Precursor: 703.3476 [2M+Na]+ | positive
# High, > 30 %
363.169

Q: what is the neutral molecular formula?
C20H24N2O3
Exercise: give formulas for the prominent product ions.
363.169 C20H24N2NaO3+
MS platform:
Bruker timsTOF Pro 2
CE:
stepped 20/40/60 eV
CCS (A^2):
251.5
